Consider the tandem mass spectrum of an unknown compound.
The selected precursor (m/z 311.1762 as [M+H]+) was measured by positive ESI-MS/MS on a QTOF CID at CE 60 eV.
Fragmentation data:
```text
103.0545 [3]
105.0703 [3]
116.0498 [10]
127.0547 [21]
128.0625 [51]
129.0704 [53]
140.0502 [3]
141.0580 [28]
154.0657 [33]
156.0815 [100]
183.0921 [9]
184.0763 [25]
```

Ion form [M+H]+; neutral M computed as 311.1762 - 1.0073 = 310.1689.
The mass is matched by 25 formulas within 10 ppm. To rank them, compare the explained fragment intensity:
C19H22N2O2 +2.6 ppm, 100%
C10H24FN6O2P +2.2 ppm, 86%
C9H20F2N8O2 +3.9 ppm, 86%
Top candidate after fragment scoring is C19H22N2O2 at +2.6 ppm with RDBE 10.
My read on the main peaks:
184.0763 C12H10NO+, loss of C7H13NO
183.0921 C12H11N2+, loss of C7H12O2
156.0815 C11H10N+, loss of C8H13NO2
154.0657 C11H8N+, loss of C8H15NO2
141.0580 C10H7N+, loss of C9H16NO2
127.0547 C10H7+, loss of C9H16N2O2
116.0498 C8H6N+, loss of C11H17NO2
Structure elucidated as Cc1cc(C(=O)N2CCOCC3(CC3)C2)c2nccc(C)c2c1; its formula is C19H22N2O2.
Alternative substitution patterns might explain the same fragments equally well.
